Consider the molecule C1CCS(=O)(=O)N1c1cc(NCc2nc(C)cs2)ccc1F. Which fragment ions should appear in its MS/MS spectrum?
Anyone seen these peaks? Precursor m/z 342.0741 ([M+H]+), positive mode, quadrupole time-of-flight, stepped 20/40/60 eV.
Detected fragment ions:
picco 68.0500: 0.03
picco 70.9954: 0.07
picco 72.0032: 0.15
picco 85.0111: 0.05
picco 100.0224: 0.19
picco 112.0223: 1.00
picco 114.0181: 0.05
picco 131.0611: 0.04
picco 138.0594: 0.03
picco 151.0675: 0.15 [C8H8FN2+]
picco 243.0606: 0.05 [C10H12FN2O2S+]
picco 250.0812: 0.07 [C12H13FN3S+]
picco 342.0746: 0.70 [C14H17FN3O2S2+]
CCS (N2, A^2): 166.3
